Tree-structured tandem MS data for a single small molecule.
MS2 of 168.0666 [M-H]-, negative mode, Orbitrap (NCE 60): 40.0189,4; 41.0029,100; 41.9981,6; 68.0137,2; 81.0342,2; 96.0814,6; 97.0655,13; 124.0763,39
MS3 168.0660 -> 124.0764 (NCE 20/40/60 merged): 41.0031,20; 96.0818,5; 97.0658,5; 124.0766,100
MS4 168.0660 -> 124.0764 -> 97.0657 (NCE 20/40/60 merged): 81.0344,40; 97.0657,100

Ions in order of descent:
C8H10NO3- -(CO2)-> C7H10NO- -(CHN)-> C6H9O-
1. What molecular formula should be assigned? C8H11NO3
2. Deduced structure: C(C)(C)(C)c1ncc(C(=O)O)o1
